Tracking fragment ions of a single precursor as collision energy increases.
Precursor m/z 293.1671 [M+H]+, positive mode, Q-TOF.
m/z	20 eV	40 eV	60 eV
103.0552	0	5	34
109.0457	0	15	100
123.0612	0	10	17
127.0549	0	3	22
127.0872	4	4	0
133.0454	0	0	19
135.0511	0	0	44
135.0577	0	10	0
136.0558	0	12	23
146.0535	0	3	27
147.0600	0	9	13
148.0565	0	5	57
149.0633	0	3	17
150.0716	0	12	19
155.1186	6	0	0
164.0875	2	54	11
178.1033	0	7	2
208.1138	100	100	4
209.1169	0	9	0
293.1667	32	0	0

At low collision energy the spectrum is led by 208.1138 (C12H15FNO+); at high energy, 109.0457 (C7H6F+) takes over.
FRAGMENTS: 208.1138 C12H15FNO+, 164.0875 C10H11FN+, 150.0716 C9H9FN+, 148.0565 C9H7FN+, 146.0535 C10H7F+, 136.0558 C8H7FN+, 133.0454 C9H6F+, 127.0549 C7H8FO+
FORMULA: C16H21FN2O2
SMILES: CC(C(=O)NC1CC1)N1CCOC(c2cccc(F)c2)C1
